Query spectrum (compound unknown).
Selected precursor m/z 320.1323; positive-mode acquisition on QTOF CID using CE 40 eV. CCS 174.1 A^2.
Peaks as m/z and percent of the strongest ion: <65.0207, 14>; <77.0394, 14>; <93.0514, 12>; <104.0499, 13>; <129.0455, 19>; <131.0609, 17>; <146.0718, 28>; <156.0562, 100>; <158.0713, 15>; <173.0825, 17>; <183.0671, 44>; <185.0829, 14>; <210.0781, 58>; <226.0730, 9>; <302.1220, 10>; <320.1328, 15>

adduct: [M+H]+
formula: C15H15F2N5O
smiles: CC(C)(c1nc(Cc2nncn2-c2ccccc2)no1)C(F)F
